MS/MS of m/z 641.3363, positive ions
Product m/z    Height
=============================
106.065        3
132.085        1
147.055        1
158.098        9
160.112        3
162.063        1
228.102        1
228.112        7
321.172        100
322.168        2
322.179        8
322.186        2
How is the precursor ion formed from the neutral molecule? [2M+H]+. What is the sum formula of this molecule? C19H20N4O. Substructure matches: aniline nitrogen; benzene ring; pyrrolidine; pyrimidine. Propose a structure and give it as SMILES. N(CC1CCN(c2ccccc2)C1)c1nc2ccccc2c(=O)[nH]1. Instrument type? Bruker timsTOF Pro 2. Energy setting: 20/40/60 eV combined. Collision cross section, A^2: 259.0.
